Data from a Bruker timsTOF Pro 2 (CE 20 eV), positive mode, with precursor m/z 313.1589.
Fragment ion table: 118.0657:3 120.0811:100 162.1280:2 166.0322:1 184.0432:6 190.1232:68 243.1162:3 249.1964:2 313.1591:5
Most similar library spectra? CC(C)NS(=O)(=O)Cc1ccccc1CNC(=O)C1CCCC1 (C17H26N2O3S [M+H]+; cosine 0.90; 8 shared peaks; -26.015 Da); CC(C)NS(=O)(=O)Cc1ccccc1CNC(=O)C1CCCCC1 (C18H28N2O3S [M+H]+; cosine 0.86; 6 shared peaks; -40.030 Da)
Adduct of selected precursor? [M+H]+
Which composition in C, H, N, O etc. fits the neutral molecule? C15H24N2O3S
Ring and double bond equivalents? 5
Deduced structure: CC(C)NS(=O)(=O)Cc1ccccc1CNC(=O)C(C)C
